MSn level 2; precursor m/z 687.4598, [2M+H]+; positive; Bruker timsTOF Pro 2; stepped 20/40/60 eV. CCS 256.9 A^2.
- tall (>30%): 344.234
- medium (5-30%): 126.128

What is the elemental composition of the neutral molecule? C20H29N3O2. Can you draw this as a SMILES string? CC(C)(C(=O)Nc1cccc(C2CCCC(=O)N2)c1)N1CCCCC1.
